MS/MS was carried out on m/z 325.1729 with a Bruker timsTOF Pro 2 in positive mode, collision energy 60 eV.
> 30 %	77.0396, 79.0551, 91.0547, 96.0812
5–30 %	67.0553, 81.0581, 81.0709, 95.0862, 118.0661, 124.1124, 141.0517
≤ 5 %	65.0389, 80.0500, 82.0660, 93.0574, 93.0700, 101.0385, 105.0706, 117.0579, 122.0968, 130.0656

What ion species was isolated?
[M+H]+
Which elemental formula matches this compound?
C17H22F2N2O2
Deduced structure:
O=C(NC(c1ccccc1)C(F)F)N1CCC(O)CC12CCC2
